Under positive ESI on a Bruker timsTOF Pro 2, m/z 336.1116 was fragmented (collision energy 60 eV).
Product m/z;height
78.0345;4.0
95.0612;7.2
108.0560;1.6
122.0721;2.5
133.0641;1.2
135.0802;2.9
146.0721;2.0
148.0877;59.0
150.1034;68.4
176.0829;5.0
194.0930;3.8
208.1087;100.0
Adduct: [M+H]+
Formula: C16H18ClN3O3
Precursor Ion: C16H19ClN3O3+
Fragments: 208.1087 C10H14N3O2+, 150.1034 C8H12N3+, 148.0877 C8H10N3+
Smiles: COC(=O)C1CCn2c(nnc2C(C)Oc2cccc(Cl)c2)C1
